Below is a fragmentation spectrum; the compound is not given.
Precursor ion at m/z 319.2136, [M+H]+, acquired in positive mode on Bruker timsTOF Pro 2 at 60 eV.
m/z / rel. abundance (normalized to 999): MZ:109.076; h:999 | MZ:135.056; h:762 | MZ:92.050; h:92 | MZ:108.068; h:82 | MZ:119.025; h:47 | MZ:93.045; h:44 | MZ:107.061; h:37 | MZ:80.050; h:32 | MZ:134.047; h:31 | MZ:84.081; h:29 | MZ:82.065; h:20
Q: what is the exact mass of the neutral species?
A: 318.2056
Q: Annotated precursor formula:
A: C17H27N4O2+
Q: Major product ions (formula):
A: 135.056 C7H7N2O+, 119.025 C6H3N2O+, 109.076 C6H9N2+, 108.068 C6H8N2+, 107.061 C6H7N2+, 93.045 C5H5N2+, 92.050 C6H6N+, 80.050 C5H6N+
Q: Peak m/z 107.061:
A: C6H7N2+
Q: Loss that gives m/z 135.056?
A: C10H20N2O
Q: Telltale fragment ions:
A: 84.081 = tetrahydropyridinium (piperidine type)
Q: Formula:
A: C17H26N4O2
Q: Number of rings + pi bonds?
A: 7
Q: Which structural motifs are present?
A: amide, urea, pyridine, piperidine
Q: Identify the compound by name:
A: 3-[1-(3-methylbutanoyl)piperidin-4-yl]-1-(2-methylpyridin-4-yl)urea
Q: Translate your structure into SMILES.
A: Cc1cc(NC(=O)NC2CCN(C(=O)CC(C)C)CC2)ccn1
